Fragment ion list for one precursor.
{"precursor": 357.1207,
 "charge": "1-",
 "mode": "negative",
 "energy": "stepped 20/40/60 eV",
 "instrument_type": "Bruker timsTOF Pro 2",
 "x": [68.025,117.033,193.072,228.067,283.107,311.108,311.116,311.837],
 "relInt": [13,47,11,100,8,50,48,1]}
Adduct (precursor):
[M+HCOO]-
Assign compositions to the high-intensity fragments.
311.116 C16H15N4O3-, 228.067 C13H10NO3-, 193.072 C8H9N4O2-, 117.033 C8H5O-, 68.025 C2H2N3-
Calculated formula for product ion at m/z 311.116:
C16H15N4O3-
What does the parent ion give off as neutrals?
CH2O2 (formic acid from the adduct) to 311.116
So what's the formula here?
C16H16N4O3
Number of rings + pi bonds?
11
Detected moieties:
amide; alcohol; benzene ring; pyrrolidine; furan
Resolved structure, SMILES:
O=C(c1cc2ccccc2o1)N1CCC(O)(Cn2ccnn2)C1
